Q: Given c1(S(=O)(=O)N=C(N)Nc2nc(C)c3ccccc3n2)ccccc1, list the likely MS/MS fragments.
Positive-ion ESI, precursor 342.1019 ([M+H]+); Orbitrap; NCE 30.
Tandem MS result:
30-100%: [141.000, 325.075]
5-30%: [95.049, 160.087]
0-5%: [105.044, 185.082, 342.101]
